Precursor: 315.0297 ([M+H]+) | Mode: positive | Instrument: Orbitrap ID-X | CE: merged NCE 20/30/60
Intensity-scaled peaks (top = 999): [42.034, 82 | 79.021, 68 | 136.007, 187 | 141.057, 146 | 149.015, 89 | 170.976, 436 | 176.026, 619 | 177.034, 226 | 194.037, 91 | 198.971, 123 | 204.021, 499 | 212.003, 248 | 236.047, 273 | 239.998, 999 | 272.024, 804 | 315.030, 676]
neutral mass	314.0225
neutral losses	CHNO (isocyanic acid) to 272.024
formula	C13H12Cl2N2O3
rdbe	8
smiles	COC(=O)C1=C(C)NC(=O)NC1c1c(Cl)cccc1Cl
